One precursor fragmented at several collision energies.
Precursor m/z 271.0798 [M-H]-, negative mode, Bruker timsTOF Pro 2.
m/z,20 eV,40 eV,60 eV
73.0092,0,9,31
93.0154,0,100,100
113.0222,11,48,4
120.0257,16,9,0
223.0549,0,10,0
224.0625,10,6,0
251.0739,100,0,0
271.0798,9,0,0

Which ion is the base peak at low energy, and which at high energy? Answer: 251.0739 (C14H8FN4-) and 93.0154 (C6H2F-), respectively.
Q: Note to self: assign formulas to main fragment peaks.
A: 251.0739 C14H8FN4-, 120.0257 C7H3FN-, 113.0222 C6H3F2-, 93.0154 C6H2F-, 73.0092 C6H-
Q: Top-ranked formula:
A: C14H10F2N4
Q: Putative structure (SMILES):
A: Fc1ccc(CNc2ccc3nccnc3n2)c(F)c1
Q: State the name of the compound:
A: N-[(2,4-difluorophenyl)methyl]pyrido[2,3-b]pyrazin-6-amine
